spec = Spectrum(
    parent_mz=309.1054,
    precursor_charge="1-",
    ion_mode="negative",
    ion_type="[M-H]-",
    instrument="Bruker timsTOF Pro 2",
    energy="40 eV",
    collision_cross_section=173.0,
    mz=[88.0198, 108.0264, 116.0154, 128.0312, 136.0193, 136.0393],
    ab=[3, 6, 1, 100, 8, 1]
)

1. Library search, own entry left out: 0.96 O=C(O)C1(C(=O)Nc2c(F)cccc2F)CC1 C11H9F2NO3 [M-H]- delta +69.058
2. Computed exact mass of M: 310.1129
3. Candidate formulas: C9H18N4O8 (+0.7 ppm), C15H16F2N2O3 (-0.7 ppm), C18H18N2OS (-4.2 ppm), C13H24ClO4P (+8.4 ppm), C16H23O2PS (-9.5 ppm); 45 CHNOPSFCl formulas within 10 ppm
4. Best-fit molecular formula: C15H16F2N2O3
5. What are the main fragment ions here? 128.0312 C6H4F2N-; 88.0198 C6H2N-
6. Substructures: amide; benzene ring; aryl fluoride
7. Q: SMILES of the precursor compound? C(=O)(Nc1cccc(F)c1F)C(=O)NC12CC(C)(C1)OC2C
